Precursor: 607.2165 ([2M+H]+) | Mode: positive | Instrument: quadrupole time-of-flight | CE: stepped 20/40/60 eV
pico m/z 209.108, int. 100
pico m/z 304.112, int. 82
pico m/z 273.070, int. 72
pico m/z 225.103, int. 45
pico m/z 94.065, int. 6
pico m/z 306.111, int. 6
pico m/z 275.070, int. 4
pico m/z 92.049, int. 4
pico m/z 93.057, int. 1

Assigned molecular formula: C15H17N3O2S
Assign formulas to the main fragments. 209.108 C14H13N2+, 94.065 C6H8N+, 92.049 C6H6N+
Substructures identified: aniline nitrogen, sulfonamide, benzene ring, pyridine
Identify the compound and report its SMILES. CNS(=O)(=O)c1ccc2c(c1)CCN2Cc1cccnc1
